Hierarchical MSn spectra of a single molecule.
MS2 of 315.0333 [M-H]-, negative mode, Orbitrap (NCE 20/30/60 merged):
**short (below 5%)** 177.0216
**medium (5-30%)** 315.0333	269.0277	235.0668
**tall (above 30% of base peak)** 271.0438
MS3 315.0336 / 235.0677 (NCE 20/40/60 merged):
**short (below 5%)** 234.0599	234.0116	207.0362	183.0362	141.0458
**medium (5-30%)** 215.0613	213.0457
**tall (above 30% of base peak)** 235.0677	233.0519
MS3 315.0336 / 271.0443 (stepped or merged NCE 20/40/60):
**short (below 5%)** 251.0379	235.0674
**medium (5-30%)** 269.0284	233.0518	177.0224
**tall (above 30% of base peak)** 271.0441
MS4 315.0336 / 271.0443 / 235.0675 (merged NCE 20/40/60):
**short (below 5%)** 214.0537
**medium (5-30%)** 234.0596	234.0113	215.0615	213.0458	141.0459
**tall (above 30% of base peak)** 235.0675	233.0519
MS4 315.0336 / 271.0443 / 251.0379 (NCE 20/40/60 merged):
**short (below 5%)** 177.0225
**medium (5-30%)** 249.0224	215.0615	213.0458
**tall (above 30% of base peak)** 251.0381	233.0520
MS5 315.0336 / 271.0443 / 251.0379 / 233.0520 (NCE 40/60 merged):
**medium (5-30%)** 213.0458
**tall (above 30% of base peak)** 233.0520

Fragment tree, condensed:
C16H9ClFN2O2-, minus CHClO2 gives C15H8FN2-
C16H9ClFN2O2-, minus CO2 gives C15H9ClFN2-, minus ClH gives C15H8FN2-
C16H9ClFN2O2-, minus CO2 gives C15H9ClFN2-, minus FH gives C15H8ClN2-
- Composition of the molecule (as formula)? C16H10ClFN2O2
- Identify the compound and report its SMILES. O=C(O)c1cc(Nc2ccc(F)cc2)c2cccc(Cl)c2n1
